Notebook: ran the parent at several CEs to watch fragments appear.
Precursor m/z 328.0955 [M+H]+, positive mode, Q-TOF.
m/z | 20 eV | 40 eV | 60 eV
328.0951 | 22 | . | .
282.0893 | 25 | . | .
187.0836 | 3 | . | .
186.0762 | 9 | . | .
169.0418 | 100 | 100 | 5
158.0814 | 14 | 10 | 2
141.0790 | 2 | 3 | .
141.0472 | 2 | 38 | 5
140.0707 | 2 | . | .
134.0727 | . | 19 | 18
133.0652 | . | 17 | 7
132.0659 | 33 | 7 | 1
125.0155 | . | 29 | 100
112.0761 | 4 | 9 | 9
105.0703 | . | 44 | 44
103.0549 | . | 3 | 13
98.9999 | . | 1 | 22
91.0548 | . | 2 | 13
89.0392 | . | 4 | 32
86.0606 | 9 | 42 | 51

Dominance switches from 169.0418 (C9H10ClO+) to 125.0155 (C7H6Cl+) across the collision energy range.
Product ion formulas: 282.0893 C14H17ClNO3+; 169.0418 C9H10ClO+; 158.0814 C7H12NO3+; 141.0472 C8H10Cl+; 133.0652 C9H9O+; 132.0659 C5H10NO3+; 125.0155 C7H6Cl+; 105.0703 C8H9+. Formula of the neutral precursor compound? C15H18ClNO5. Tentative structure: Cc1ccc(Cl)c(OC(C)C(=O)N2CCOCC2C(=O)O)c1. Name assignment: 4-[2-(2-chloro-5-methylphenoxy)propanoyl]morpholine-3-carboxylic acid.
